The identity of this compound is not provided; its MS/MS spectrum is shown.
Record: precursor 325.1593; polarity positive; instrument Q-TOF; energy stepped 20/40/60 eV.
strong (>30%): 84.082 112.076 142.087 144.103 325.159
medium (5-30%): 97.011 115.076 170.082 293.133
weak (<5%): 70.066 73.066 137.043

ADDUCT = [M+H]+
FORMULA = C16H24N2O3S
SMILES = COC(=O)C1CCCN(C(=O)NCC(C)Cc2cccs2)C1
NAME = methyl 1-{[2-methyl-3-(thiophen-2-yl)propyl]carbamoyl}piperidine-3-carboxylate
